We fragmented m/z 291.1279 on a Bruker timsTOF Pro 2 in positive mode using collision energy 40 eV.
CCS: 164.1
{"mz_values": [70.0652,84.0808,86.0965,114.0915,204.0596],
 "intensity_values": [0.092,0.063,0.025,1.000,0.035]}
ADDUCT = [M+H]+
NEUTRAL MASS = 290.1201
PRECURSOR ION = C14H19N4OS+
FRAGMENTS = 114.0915 C6H12NO+; 84.0808 C5H10N+; 70.0652 C4H8N+
FORMULA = C14H18N4OS
RDBE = 8
GROUPS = tertiary amine, thioether, benzene ring, morpholine
SMILES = c1ccc(-n2cnc(SCCN3CCOCC3)n2)cc1
